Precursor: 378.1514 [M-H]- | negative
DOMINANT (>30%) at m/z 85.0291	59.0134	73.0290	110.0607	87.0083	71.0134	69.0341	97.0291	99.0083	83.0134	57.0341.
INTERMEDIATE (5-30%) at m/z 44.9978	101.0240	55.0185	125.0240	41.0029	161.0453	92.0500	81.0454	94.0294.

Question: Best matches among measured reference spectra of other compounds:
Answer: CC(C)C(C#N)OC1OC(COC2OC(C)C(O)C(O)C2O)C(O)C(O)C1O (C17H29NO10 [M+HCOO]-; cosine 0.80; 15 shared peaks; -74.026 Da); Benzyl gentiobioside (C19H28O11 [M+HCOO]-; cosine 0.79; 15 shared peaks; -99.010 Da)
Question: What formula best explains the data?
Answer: C14H25N3O9
Question: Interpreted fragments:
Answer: 110.0607 C6H8NO-; 97.0291 C5H5O2-; 87.0083 C3H3O3-; 85.0291 C4H5O2-; 73.0290 C3H5O2-; 71.0134 C3H3O2-; 69.0341 C4H5O-; 59.0134 C2H3O2-
Question: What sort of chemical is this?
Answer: Carbohydrates and carbohydrate conjugates
Question: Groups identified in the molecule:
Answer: carboxylic acid, alcohol, primary amine
Question: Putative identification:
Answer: Kasuminl
Question: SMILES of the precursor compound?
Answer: CC1OC(OC2C(O)C(O)C(O)C(O)C2O)C(N)CC1N=C(N)C(=O)O
Question: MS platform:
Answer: Orbitrap ID-X
Question: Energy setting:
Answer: 60% (normalized)
